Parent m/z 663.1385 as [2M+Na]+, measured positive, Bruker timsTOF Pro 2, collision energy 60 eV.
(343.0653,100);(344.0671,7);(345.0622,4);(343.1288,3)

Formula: C16H17ClN2OS
